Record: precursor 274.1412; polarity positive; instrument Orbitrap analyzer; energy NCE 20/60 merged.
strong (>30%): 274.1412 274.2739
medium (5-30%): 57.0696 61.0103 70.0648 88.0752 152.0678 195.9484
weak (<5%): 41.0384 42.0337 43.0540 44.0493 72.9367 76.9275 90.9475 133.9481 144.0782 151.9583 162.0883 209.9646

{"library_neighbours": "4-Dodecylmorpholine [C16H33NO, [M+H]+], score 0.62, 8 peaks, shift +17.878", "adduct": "[M+Na]+", "candidate_formulas": "C12H23F2NS (+0.2 ppm), C14H21NO3 (-0.7 ppm), C8H22N5O2P (+3.5 ppm); 5 CHNOPSFCl formulas within 5 ppm", "formula": "C14H21NO3", "precursor_ion": "C14H21NNaO3+", "fragments": "152.0678 C6H11NNaO2+; 88.0752 C4H10NO+; 70.0648 C4H8N+; 57.0696 C4H9+; 43.0540 C3H7+", "diagnostic_ions": "57.0696 = butyl cation", "smiles": "C12(CCCC1)CC2C(=O)NC1(C(=O)O)CCCC1"}
